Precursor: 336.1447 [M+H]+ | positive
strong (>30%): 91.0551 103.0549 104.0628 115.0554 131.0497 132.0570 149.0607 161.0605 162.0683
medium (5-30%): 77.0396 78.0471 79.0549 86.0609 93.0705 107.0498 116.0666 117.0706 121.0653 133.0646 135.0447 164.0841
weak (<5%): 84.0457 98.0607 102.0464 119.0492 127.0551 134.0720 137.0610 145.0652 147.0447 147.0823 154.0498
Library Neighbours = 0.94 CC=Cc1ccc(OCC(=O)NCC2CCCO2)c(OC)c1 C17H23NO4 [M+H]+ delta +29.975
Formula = C17H21NO6
Fragments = 162.0683 C10H10O2+; 131.0497 C9H7O+; 104.0628 C8H8+; 103.0549 C8H7+; 91.0551 C7H7+
Smiles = CC=Cc1ccc(OCC(=O)N2CCOCC2C(=O)O)c(OC)c1
Instrument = Bruker timsTOF Pro 2
Collision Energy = 60 eV
Ccs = 182.4
